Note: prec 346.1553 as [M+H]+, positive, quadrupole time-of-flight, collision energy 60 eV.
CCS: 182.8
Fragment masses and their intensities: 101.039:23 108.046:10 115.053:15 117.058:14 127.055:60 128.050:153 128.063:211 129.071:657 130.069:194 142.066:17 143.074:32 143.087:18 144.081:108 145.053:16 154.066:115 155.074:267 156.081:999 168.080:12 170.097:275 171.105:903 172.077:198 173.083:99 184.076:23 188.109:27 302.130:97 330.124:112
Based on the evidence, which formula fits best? C21H19N3O2
Structure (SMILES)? Cc1nc2cc(NC(=O)c3cc(C(C)C)nc4ccccc34)ccc2o1
